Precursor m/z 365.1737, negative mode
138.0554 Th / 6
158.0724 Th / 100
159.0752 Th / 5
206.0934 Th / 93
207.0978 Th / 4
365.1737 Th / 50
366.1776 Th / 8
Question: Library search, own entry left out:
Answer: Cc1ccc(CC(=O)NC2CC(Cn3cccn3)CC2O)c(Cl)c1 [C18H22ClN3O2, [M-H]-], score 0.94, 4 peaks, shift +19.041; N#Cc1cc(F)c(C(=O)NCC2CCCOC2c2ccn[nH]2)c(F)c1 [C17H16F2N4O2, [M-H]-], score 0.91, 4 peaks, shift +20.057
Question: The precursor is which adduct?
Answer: [M-H]-
Question: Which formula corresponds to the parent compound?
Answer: C19H22N6O2
Question: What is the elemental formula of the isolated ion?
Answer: C19H21N6O2-
Question: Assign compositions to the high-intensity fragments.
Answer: 206.0934 C10H12N3O2-, 158.0724 C9H8N3-, 138.0554 C7H8NO2-
Question: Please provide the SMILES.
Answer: O=C(Cc1ccc(-n2cnnc2)cc1)NC1CC(Cn2cccn2)CC1O
Question: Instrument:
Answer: Bruker timsTOF Pro 2
Question: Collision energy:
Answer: 20 eV
Question: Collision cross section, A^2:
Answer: 206.6
